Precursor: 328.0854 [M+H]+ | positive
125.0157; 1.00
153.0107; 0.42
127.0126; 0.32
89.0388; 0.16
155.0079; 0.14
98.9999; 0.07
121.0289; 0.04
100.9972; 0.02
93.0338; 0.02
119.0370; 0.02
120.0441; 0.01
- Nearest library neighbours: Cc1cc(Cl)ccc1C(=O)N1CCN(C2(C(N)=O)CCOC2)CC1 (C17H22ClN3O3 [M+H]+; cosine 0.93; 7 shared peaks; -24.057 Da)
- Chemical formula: C17H14ClN3O2
- Determine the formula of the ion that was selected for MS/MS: C17H15ClN3O2+
- Putative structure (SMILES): Cc1nnc(-c2ccc(NC(=O)c3cccc(Cl)c3C)cc2)o1
- Instrument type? Bruker timsTOF Pro 2
- Energy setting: 60 eV
- CCS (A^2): 184.0
